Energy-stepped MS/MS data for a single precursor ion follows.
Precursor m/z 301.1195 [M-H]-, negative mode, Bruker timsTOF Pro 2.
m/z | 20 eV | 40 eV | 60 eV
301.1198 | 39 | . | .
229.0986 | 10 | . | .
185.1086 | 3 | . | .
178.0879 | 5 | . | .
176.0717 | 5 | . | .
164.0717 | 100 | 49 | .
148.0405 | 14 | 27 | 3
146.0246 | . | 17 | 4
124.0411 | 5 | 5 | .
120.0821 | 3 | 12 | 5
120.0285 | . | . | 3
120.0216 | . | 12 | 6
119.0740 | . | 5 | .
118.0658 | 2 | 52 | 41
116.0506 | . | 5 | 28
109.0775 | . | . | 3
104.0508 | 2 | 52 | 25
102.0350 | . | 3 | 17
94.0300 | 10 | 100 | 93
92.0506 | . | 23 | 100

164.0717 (C9H10NO2-) dominates at low energy and 92.0506 (C6H6N-) at high energy.
Which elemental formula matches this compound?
C16H18N2O4
Molecular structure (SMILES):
CCN(Cc1noc2c1COCC2)c1cccc(C(=O)O)c1
